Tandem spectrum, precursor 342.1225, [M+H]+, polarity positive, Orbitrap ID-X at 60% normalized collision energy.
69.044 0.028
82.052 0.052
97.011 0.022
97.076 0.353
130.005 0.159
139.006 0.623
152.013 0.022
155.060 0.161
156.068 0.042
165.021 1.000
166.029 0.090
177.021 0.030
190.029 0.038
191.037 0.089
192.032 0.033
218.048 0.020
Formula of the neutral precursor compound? C16H16ClN7
What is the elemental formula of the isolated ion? C16H17ClN7+
Label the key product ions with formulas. 166.029 C8H7ClN2+, 165.021 C8H6ClN2+, 97.076 C5H9N2+
Which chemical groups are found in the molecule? pyridine, imidazole, aryl chloride
Candidate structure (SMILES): CCc1nccn1Cc1cn(Cc2cn3cc(Cl)ccc3n2)nn1
